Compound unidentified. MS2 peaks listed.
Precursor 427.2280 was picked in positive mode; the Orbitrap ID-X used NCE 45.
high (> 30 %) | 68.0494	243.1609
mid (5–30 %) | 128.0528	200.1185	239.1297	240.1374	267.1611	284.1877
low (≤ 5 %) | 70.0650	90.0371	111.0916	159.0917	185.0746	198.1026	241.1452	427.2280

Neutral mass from [M+H]+: 427.2280 - 1.0073 = 426.2207 Da.
Within 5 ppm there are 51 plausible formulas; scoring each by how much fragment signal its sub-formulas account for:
C22H30N6OS +1.3 ppm, 100%
C19H31FN6O2S -1.4 ppm, 100%
C17H25F3N10 -2.0 ppm, 95%
C20H32FN4O3P +2.6 ppm, 95%
Parsimony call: C22H30N6OS (+1.3 ppm, RDBE 11) beats C19H31FN6O2S, which covers the fragments equally but needs more heteroatom kinds.
Proposed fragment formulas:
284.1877 C16H22N5+, loss of C6H9NOS
267.1611 C16H19N4+, loss of C6H12N2OS
243.1609 C14H19N4+, loss of C8H12N2OS
239.1297 C14H15N4+, loss of C8H16N2OS
200.1185 C12H14N3+, loss of C10H17N3OS
128.0528 C6H10NS+, loss of C16H21N5O
68.0494 C4H6N+, loss of C18H25N5OS
Fragment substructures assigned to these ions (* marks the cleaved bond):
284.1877 *NCC(*)N1CCN(c2cc(C)nn2-c2ccccc2)CC1
243.1609 *N1CCN(c2cc(C)nn2-c2ccccc2)CC1
239.1297 *N1CCN(c2cc(C)nn2-c2ccccc2)CC1
68.0494 *C1CNC(*)C1
The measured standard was Teneligliptin (C22H30N6OS), SMILES Cc1cc(N2CCN(C3CNC(C(=O)N4CCSC4)C3)CC2)n(-c2ccccc2)n1.
